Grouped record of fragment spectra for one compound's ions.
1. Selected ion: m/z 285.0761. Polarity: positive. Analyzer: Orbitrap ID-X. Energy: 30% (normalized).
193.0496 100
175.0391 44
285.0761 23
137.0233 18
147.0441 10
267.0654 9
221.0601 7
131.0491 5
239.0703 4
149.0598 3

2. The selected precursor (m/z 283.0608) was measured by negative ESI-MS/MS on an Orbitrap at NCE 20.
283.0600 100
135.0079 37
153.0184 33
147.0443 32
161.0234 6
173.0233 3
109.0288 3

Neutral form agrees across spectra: 284.0688 from 285.0761 as [M+H]+, 284.0681 from 283.0608 as [M-H]-.
{"formula": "C16H12O5", "fragments": "from the [M-H]- precursor, 173.0233 C10H5O3-; 161.0234 C9H5O3-; 147.0443 C9H7O2-; 135.0079 C7H3O3-", "name": "Sappanone a", "smiles": "O=C1C(=Cc2ccc(O)c(O)c2)COc2cc(O)ccc21"}
